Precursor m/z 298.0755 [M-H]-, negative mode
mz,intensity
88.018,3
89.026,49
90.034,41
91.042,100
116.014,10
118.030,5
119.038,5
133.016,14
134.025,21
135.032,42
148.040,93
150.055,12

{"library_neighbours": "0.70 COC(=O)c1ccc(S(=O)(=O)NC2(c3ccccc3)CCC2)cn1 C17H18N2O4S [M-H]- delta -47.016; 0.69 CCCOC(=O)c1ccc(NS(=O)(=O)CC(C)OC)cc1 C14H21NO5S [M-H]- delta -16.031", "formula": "C13H17NO5S", "fragments": "148.040 C8H6NO2-, 135.032 C7H5NO2-, 90.034 C6H4N-", "smiles": "C1(CS(=O)(=O)Nc2ccc(C(=O)OC)cc2)CCCO1", "instrument": "Bruker timsTOF Pro 2", "collision_energy": "60 eV", "ccs": "169.7"}
